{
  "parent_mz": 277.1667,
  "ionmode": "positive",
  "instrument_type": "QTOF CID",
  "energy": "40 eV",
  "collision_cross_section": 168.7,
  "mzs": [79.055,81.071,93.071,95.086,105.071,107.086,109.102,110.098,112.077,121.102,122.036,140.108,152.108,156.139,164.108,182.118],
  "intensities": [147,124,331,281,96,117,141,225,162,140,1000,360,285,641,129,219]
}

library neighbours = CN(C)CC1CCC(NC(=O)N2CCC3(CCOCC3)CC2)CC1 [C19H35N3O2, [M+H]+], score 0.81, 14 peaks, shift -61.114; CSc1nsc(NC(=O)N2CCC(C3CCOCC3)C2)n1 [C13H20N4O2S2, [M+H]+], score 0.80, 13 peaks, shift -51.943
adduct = [M+H]+
neutral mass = 276.1586
candidate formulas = C11H21FN4O3 (-1.3 ppm), C14H20N4O2 (+2.9 ppm), C13H24O6 (+7.7 ppm); 9 CHNOPSFCl formulas within 10 ppm
formula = C14H20N4O2
fragments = 156.139 C9H18NO+; 152.108 C9H14NO+; 140.108 C8H14NO+; 122.036 C5H4N3O+; 93.071 C7H9+
name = N-(pyridazin-3-yl)-3-oxa-9-azaspiro[5.5]undecane-9-carboxamide
smiles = O=C(Nc1cccnn1)N1CCC2(CCOCC2)CC1
